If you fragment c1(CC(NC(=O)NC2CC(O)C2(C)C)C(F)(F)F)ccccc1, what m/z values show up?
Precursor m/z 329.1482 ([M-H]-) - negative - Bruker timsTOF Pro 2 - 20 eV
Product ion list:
Intense, over 30%: [168.0626 [C9H8F2N-],329.1484 [C16H20F3N2O2-]]
Moderate, 5 to 30%: [309.1431 [C16H19F2N2O2-],118.0677,259.1448 [C15H19N2O2-]]
CCS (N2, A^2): 174.2
